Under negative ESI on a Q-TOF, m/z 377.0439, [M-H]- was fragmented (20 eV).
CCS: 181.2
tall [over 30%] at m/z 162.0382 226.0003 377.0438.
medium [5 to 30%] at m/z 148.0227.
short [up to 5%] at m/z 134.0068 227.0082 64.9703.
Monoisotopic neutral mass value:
378.0508
Deduce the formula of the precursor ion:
C17H14FN2O3S2-
Which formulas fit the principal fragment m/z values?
226.0003 C9H8NO2S2-; 148.0227 C8H6NS-; 134.0068 C7H4NS-
Fragment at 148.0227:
C8H6NS-
m/z 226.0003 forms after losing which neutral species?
C8H6FNO
Assigned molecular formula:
C17H15FN2O3S2
Q: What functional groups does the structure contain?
amide; sulfone; benzene ring; thiazole; aryl fluoride
In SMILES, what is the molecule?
O=C(CS(=O)(=O)Cc1nc2ccccc2s1)NCc1ccc(F)cc1
